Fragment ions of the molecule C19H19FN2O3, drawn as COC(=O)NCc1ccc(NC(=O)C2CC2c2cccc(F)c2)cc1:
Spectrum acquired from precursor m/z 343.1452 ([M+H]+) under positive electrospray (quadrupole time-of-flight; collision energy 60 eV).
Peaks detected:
ABUNDANT:
145.045 [C10H6F+],135.061 [C9H8F+],115.055 [C9H7+],106.066
LESS ABUNDANT:
173.052,163.056 [C10H8FO+],133.045 [C9H6F+],125.039,109.045 [C7H6F+],94.065 [C6H8N+],77.039 [C6H5+]
LOW ABUNDANCE:
162.048 [C10H7FO+],146.061,79.055 [C6H7+]
